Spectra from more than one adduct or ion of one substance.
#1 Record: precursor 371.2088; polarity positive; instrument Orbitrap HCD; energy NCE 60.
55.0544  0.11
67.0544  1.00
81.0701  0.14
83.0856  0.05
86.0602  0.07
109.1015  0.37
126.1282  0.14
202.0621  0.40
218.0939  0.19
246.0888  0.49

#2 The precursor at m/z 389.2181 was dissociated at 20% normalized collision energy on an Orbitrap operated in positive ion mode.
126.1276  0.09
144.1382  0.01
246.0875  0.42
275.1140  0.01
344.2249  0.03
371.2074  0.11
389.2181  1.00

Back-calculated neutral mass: 388.2121 from 371.2088 as [M+H-H2O]+; 388.2108 from 389.2181 as [M+H]+.
Proposed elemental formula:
C20H28N4O4
Fragment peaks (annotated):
from the [M+H]+ precursor, 371.2074 C20H27N4O3+, 246.0875 C12H12N3O3+, 126.1276 C8H16N+
Elucidated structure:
O=C(NCC1(O)CCCCCC1)Nc1ccc2nc(N3CCOCC3)oc2c1
